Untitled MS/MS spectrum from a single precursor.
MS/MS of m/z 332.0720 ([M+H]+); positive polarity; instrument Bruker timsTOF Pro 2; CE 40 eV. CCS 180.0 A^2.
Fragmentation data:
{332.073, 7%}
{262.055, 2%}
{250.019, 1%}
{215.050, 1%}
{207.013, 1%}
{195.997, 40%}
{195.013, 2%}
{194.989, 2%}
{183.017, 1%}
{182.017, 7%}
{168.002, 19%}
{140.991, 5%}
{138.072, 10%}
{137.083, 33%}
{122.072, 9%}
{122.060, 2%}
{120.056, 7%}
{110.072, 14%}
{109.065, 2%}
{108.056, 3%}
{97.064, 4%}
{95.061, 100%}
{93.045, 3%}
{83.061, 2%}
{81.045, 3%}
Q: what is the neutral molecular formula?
C15H11ClFN5O
Give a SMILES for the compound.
c12cc(F)ccc1[nH]c(-c1nc(Cc3ccnn3C)no1)c2Cl
